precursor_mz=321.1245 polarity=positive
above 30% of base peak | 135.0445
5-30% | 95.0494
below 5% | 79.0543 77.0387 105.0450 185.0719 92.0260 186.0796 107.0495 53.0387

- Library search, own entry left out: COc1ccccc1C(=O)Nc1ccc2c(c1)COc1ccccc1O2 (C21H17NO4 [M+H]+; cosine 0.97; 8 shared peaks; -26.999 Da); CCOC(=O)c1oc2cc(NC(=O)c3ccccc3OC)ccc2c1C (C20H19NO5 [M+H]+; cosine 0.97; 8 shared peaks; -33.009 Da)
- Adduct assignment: [M+H]+
- Candidate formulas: C8H21FN4O6S (+2.0 ppm), C19H16N2O3 (+3.5 ppm), C19H16F4 (-5.0 ppm); 29 CHNOPSFCl formulas within 5 ppm
- Best-fit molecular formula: C19H16N2O3
- For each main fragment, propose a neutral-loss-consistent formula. 185.0719 C11H9N2O+; 135.0445 C8H7O2+; 95.0494 C6H7O+; 79.0543 C6H7+; 77.0387 C6H5+
- Sum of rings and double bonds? 13
- What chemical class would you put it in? Isoquinolones and derivatives
- Structural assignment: COc1ccccc1C(=O)N1CCn2c1cc1ccccc1c2=O
- Instrument: Orbitrap ID-X
- Energy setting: 60% (normalized)
